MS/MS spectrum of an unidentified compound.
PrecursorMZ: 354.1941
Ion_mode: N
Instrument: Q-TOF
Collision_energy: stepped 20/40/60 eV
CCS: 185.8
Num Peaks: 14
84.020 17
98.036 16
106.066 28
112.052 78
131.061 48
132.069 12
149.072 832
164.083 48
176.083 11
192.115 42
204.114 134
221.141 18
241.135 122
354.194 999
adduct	[M-H]-
neutral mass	355.2008
precursor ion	C19H24N5O2-
fragments	241.135 C15H17N2O-; 204.114 C11H14N3O-; 149.072 C8H9N2O-
formula	C19H25N5O2
rdbe	10
groups	amide, pyrrolidine
smiles	CCn1c(C2C(C3CC3)CCN2C(=O)c2[nH]ccc2C2CC2)n[nH]c1=O
